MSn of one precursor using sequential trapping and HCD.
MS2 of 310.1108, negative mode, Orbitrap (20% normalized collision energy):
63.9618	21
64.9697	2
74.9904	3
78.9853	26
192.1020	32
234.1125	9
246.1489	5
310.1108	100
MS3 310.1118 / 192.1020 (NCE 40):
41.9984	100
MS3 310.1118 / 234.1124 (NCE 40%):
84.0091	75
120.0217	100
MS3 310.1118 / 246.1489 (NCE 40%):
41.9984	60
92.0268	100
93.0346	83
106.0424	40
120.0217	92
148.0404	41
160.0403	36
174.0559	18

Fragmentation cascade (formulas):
C15H20NO4S-, minus C4H6O2S gives C11H14NO2-
C15H20NO4S-, minus O2S gives C15H20NO2-
Question: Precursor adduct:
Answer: [M-H]-
Question: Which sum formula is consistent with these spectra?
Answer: C15H21NO4S
Question: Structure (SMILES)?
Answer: CCCCOc1ccc(C(=O)NC2CCS(=O)(=O)C2)cc1
